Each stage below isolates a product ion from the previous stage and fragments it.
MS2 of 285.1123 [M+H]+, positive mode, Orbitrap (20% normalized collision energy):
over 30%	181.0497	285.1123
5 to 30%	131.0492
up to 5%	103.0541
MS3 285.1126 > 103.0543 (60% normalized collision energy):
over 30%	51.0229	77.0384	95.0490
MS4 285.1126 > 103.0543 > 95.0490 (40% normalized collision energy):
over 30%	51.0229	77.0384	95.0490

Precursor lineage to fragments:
C17H17O4+ -(C9H10O4)-> C8H7+
formula	C17H16O4
name	Flavokawain b
smiles	C(=CC(=O)c1c(O)cc(OC)cc1OC)c1ccccc1
